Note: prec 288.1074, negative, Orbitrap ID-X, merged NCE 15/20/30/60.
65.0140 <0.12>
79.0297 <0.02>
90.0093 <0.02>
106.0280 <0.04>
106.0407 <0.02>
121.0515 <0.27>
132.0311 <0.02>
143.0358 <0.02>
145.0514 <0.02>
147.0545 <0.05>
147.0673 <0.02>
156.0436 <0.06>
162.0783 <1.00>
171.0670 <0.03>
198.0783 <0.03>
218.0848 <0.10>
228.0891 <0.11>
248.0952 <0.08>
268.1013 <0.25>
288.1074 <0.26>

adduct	[M-H]-
neutral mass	289.1150
candidate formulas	C13H20FNO3S (-0.4 ppm), C9H19N7S2 (+1.2 ppm), C11H14F3N5O (-1.3 ppm), C8H21ClFN5OS (+2.6 ppm), C13H18ClF2N3 (-3.6 ppm); 12 CHNOPSFCl formulas within 5 ppm
formula	C11H14F3N5O
fragments	268.1013 C11H12F2N5O-; 248.0952 C11H11FN5O-; 228.0891 C11H10N5O-; 218.0848 C10H9FN5-; 171.0670 C9H7N4-; 162.0783 C7H8N5-; 156.0436 C8H4N4-; 147.0545 C6H5N5-
smiles	Cc1nc(NC(CO)CC(F)(F)F)c2cnn(C)c2n1
